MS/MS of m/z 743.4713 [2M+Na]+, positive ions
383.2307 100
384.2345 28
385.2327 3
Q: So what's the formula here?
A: C21H32N2O3
Q: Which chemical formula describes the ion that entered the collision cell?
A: C42H64N4NaO6+
Q: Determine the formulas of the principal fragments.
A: 383.2307 C21H32N2NaO3+
Q: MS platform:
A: Bruker timsTOF Pro 2
Q: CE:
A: stepped 20/40/60 eV
Q: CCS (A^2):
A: 271.5
